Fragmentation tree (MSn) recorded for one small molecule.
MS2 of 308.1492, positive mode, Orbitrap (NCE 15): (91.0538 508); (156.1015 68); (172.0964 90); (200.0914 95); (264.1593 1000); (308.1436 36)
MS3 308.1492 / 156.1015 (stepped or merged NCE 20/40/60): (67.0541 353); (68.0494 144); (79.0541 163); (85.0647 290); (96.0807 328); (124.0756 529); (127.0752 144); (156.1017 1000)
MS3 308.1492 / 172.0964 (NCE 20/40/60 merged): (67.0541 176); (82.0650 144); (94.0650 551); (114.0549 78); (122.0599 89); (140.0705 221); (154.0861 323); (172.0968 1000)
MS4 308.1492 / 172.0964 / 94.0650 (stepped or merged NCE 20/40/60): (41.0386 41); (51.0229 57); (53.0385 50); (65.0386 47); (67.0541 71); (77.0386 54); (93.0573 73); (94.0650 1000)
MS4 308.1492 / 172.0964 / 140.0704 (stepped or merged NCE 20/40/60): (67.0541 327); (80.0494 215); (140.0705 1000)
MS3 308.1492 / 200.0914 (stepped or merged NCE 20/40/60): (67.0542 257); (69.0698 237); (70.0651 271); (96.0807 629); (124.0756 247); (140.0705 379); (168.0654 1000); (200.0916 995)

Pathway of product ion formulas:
C16H22NO5+, minus C8H8O3 gives C8H14NO2+
C16H22NO5+, minus C8H8O2 gives C8H14NO3+, minus C2H6O3 gives C6H8N+
C16H22NO5+, minus C8H8O2 gives C8H14NO3+, minus CH4O gives C7H10NO2+
C16H22NO5+, minus C7H8O gives C9H14NO4+
1. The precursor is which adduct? [M+H]+
2. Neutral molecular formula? C16H21NO5
3. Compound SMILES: COC(=O)C1CCC(CO)N(C(=O)OCc2ccccc2)C1
